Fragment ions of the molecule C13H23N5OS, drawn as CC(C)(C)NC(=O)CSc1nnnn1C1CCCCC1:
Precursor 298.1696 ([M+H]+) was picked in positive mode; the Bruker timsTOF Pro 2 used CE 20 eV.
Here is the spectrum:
strong (>30%): 160.029 [C3H6N5OS+] 242.107 [C9H16N5OS+] 298.170 [C13H24N5OS+]
medium (5-30%): 90.001 [C2H4NOS+] 143.003 [C3H3N4OS+] 146.064 [C6H12NOS+] 216.092 [C7H14N5OS+] 225.081 [C9H13N4OS+]
Ion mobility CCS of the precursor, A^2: 176.0
